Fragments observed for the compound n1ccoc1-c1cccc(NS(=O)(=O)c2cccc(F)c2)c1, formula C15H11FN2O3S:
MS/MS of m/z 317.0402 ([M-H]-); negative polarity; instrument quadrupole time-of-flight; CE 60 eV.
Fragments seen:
- 90.034;2 [C6H4N-]
- 95.029;12
- 111.024;8
- 115.030;8
- 116.037;14
- 117.045;100
- 129.045;5 [C8H5N2-]
- 130.052;5
- 131.061;13 [C8H7N2-]
- 159.057;16 [C9H7N2O-]
- 184.058;3
- 189.046;3
- 209.052;56
- 211.067;19
- 223.067;5
- 275.029;4
Ion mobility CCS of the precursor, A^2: 180.3
